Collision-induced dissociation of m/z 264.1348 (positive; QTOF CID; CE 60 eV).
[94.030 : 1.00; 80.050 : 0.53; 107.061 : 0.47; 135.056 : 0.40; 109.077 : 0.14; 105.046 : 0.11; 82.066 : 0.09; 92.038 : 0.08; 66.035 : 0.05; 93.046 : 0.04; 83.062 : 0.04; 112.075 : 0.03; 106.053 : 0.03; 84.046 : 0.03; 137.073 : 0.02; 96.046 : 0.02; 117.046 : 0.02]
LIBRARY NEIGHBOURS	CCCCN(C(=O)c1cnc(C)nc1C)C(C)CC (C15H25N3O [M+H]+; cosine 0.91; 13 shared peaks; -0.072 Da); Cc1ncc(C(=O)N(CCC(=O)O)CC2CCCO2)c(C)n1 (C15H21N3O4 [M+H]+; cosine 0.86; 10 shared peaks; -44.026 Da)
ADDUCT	[M+H]+
CANDIDATE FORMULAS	C13H17N3O3 (+2.0 ppm), C12H22ClNO3 (-4.9 ppm), C11H14FN7 (-7.4 ppm); 11 CHNOPSFCl formulas within 10 ppm
FORMULA	C13H17N3O3
PRECURSOR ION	C13H18N3O3+
FRAGMENTS	135.056 C7H7N2O+, 109.077 C6H9N2+, 107.061 C6H7N2+, 94.030 C5H4NO+, 80.050 C5H6N+
GROUPS	carboxylic acid, amide, pyrimidine
NAME	(1R,3S)-3-(2,4-dimethylpyrimidine-5-amido)cyclopentane-1-carboxylic acid
SMILES	Cc1ncc(C(=O)NC2CCC(C(=O)O)C2)c(C)n1
